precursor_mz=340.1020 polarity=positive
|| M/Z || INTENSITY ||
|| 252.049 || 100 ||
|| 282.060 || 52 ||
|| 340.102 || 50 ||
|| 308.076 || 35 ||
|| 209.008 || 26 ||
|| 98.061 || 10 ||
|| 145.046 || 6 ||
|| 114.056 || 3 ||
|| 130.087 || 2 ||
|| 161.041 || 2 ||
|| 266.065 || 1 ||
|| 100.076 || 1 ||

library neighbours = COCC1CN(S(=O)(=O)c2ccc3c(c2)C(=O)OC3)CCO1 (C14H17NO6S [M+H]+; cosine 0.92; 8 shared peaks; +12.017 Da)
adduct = [M+H]+
neutral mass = 339.0941
formula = C16H18FNO4S
precursor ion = C16H19FNO4S+
smiles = c1ccc2c(F)c(S(=O)(=O)N3CCOC(COC)C3)ccc2c1
instrument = Bruker timsTOF Pro 2
collision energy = 20 eV
ccs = 167.9
